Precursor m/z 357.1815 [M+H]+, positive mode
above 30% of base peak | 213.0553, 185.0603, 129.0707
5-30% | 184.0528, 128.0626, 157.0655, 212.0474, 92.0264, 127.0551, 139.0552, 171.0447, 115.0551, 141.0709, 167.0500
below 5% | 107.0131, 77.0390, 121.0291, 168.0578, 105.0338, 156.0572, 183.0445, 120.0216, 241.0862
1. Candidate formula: C20H24N2O4
2. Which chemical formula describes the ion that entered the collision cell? C20H25N2O4+
3. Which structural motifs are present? amide, primary amine, benzene ring, morpholine
4. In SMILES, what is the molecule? CCOc1ccccc1Oc1ccccc1C(=O)N1CCOC(CN)C1
5. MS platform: Bruker timsTOF Pro 2
6. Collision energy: 60 eV
7. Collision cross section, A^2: 178.2
